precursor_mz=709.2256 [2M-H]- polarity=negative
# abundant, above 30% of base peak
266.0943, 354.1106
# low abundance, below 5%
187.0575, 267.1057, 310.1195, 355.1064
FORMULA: C18H17N3O5
FRAGMENTS: 354.1106 C18H16N3O5-, 266.0943 C15H12N3O2-
SMILES: O=C(Nc1cccc(C(=O)N2CCOC(C(=O)O)C2)c1)c1cccnc1
NAME: 4-[3-(pyridine-3-amido)benzoyl]morpholine-2-carboxylic acid
INSTRUMENT: Bruker timsTOF Pro 2
COLLISION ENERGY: 60 eV
CCS: 250.4
